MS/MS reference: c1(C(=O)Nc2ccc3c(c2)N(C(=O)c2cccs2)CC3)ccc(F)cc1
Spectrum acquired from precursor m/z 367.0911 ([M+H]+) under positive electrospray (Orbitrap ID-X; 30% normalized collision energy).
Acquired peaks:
367.0903 0.44
349.0800 0.13
301.0982 0.19
283.0875 0.28
255.0925 0.12
162.0547 0.13
123.0238 0.64
110.9896 1.00
